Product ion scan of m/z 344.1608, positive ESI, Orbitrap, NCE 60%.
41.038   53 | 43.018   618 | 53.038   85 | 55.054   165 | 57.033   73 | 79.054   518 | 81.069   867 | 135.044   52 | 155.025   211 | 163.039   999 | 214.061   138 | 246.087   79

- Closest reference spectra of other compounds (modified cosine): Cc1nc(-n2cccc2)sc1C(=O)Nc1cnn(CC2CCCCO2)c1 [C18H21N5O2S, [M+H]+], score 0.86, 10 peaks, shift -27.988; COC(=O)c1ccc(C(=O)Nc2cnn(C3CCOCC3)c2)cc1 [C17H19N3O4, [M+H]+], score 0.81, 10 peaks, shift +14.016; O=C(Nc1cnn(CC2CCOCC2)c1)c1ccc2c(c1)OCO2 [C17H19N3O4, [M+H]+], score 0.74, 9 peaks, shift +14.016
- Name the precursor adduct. [M+H]+
- Give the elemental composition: C18H21N3O4
- Main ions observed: 163.039 C9H7O3+; 81.069 C6H9+; 79.054 C6H7+; 55.054 C4H7+; 43.018 C2H3O+
- Which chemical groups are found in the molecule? ester; amide; methoxy; benzene ring; pyrazole
- Structure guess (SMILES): COC(=O)c1ccc(C(=O)Nc2cnn(CC3CCCCO3)c2)cc1
